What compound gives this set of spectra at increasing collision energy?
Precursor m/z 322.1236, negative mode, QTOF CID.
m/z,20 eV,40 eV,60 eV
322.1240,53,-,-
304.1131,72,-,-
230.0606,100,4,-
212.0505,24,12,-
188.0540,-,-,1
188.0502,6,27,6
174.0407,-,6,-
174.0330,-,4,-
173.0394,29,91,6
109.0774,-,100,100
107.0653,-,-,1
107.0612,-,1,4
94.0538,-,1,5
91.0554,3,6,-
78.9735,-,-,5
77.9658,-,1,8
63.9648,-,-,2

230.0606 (C8H12N3O3S-) rules the low-energy spectrum, and 109.0774 (C6H9N2-) rules the high-energy one.
Q: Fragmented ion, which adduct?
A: [M-H]-
Q: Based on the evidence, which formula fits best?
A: C15H21N3O3S
Q: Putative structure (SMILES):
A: Cc1nn(C)c(C)c1S(=O)(=O)NCC(O)Cc1ccccc1
